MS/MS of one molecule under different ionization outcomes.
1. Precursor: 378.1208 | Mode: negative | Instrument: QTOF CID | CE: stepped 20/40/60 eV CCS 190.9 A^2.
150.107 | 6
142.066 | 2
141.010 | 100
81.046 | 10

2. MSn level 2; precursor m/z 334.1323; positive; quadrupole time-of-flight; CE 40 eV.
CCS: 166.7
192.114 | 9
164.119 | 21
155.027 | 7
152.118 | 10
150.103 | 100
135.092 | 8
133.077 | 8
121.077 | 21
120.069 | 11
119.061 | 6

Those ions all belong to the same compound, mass 333.1226 from 378.1208 as [M+HCOO]-; 333.1250 from 334.1323 as [M+H]+.
{"formula": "C17H20ClN3O2", "fragments": "from the [M+H]+ precursor, 192.114 C10H14N3O+; 152.118 C8H14N3+; 150.103 C8H12N3+; 121.077 C7H9N2+; 120.069 C7H8N2+", "smiles": "Cc1c(Cl)cccc1OCC(=O)N1CCCC(c2ccn[nH]2)C1"}
